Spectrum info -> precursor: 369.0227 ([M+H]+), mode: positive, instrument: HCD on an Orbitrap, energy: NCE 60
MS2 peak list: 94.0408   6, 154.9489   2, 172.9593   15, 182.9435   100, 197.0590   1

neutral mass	368.0160
precursor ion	C18H14BrN2O2+
fragments	182.9435 C7H4BrO+
formula	C18H13BrN2O2
smiles	O=C(c1ccc(Br)cc1)N1CCc2cc(-c3ccno3)ccc21
name	1-(4-BROMOBENZOYL)-5-(1,2-OXAZOL-5-YL)-2,3-DIHYDRO-1H-INDOLE
